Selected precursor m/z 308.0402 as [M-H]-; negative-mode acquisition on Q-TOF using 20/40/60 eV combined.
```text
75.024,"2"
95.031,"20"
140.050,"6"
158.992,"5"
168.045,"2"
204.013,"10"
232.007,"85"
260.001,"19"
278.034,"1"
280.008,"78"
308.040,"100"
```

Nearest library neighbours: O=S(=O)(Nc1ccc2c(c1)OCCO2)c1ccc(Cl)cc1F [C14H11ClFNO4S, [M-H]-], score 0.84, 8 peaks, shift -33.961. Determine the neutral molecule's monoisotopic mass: 309.0471. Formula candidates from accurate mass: C14H12FNO4S (+1.2 ppm), C11H13F2NO5S (-2.5 ppm), C12H12ClN5OS (+7.7 ppm), C7H12F4N3O4P (-8.7 ppm), C8H12ClF4N3O3 (-9.2 ppm); 62 CHNOPSFCl formulas within 10 ppm. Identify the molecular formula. C14H12FNO4S. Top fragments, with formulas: 280.008 C12H7FNO4S-, 260.001 C12H6NO4S-, 232.007 C11H6NO3S-, 158.992 C6H4FO2S-, 95.031 C6H4F-. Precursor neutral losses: C2H4 (ethylene) to 280.008. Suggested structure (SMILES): O=S(=O)(Nc1ccc2c(c1)OCCO2)c1ccccc1F.
